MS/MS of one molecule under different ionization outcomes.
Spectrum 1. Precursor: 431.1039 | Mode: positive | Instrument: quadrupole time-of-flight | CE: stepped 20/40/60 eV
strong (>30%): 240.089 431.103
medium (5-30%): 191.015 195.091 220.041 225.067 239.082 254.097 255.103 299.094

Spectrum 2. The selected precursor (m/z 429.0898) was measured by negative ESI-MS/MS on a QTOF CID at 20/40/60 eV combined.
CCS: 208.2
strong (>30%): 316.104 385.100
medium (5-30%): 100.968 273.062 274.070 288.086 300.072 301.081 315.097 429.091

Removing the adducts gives 430.0966 from 431.1039 as [M+H]+, 430.0971 from 429.0898 as [M-H]-.
formula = C22H17F3N2O2S
fragments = from the [M-H]- precursor, 385.100 C21H16F3N2S-, 316.104 C20H16N2S-, 301.081 C19H13N2S-, 274.070 C18H12NS-, 100.968 CF3S-
smiles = c1cc(SC(F)(F)F)ccc1C=C1CN(C)Cc2c1nc1ccccc1c2C(=O)O
